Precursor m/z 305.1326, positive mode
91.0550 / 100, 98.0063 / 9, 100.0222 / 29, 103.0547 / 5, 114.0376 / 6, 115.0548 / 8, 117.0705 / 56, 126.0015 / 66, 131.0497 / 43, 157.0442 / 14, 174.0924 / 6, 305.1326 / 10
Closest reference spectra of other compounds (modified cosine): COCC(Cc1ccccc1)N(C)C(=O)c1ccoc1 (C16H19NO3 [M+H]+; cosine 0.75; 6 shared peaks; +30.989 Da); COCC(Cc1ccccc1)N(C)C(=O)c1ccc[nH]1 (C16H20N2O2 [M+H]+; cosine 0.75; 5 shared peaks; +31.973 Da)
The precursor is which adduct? [M+H]+
exact_mass_neutral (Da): 304.1245
Suggest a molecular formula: C16H20N2O2S
Top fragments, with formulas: 126.0015 C5H4NOS+; 117.0705 C9H9+; 91.0550 C7H7+
What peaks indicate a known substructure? 91.0550 = benzyl/tropylium
IHD? 8
Structural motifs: amide, methoxy, benzene ring, thiazole
Structure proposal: COCC(Cc1ccccc1)N(C)C(=O)c1scnc1C
Library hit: N-(1-methoxy-3-phenylpropan-2-yl)-N,4-dimethyl-1,3-thiazole-5-carboxamide
Instrument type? Bruker timsTOF Pro 2
Collision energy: 40 eV
CCS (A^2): 167.2
